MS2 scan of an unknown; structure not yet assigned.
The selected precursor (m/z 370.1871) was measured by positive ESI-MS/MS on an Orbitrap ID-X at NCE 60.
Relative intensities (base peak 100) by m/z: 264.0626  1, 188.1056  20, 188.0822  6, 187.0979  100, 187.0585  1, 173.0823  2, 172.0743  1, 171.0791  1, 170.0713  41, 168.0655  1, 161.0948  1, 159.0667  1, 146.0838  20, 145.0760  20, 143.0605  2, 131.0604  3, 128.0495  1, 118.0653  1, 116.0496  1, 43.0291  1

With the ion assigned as [M+H]+, the free molecule has mass 370.1871 - 1.0073 = 369.1798.
Candidates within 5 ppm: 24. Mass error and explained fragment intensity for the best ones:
C17H25F2N5S -0.1 ppm, 97%
C19H23N5O3 -0.7 ppm, 99%
C10H25FN9O3P -1.0 ppm, 88%
C13H24N9O2P +2.1 ppm, 99%
Tied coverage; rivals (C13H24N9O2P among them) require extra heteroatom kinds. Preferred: C19H23N5O3, -0.7 ppm, RDBE 11.
Proposed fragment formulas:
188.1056 C10H12N4+, loss of C9H12NO3
187.0979 C10H11N4+, loss of C9H13NO3
170.0713 C10H8N3+, loss of C9H16N2O3
Fragment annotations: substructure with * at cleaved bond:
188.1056 *Cc1ccc2nc(N)nc(N)c2c1C
187.0979 *Cc1ccc2nc(N)nc(N)c2c1C
The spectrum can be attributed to trimetrexate, C19H23N5O3, c1(OC)cc(NCc2ccc3nc(N)nc(N)c3c2C)cc(OC)c1OC.
